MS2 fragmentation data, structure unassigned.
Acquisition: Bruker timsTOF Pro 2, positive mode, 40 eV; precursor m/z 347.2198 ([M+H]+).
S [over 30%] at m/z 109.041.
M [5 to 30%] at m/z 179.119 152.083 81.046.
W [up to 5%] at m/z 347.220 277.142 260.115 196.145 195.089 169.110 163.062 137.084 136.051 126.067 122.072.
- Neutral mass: 346.2117
- Give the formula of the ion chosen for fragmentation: C17H27N6O2+
- Key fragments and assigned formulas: 195.089 C8H11N4O2+, 179.119 C10H15N2O+, 152.083 C7H10N3O+, 109.041 C5H5N2O+, 81.046 C4H5N2+
- Formula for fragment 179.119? C10H15N2O+
- Anyone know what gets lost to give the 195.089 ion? C9H16N2
- Formula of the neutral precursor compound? C17H26N6O2
- Ring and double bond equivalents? 8
- Structural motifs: amide, methoxy, aniline nitrogen, pyrazole, pyrimidine
- SMILES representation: CCC(CC)n1ncc(C(=O)NCc2cnc(COC)nc2N)c1C
